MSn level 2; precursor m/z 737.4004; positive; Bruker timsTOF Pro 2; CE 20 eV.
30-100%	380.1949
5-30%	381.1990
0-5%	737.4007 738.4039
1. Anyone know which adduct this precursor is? [2M+Na]+
2. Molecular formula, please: C20H27N3O3
3. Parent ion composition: C40H54N6NaO6+
4. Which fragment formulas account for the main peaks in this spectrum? 380.1949 C20H27N3NaO3+
